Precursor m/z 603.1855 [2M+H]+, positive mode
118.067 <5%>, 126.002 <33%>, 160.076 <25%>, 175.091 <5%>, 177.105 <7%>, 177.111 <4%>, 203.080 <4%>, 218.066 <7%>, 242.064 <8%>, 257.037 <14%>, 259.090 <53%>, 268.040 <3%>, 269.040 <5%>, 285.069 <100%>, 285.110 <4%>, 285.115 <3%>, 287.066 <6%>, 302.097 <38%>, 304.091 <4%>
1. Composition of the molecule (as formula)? C15H15N3O2S
2. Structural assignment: Cc1nscc1C(=O)N1CCCc2cc(C(N)=O)ccc21
3. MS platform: Bruker timsTOF Pro 2
4. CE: 60 eV
5. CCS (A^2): 234.3
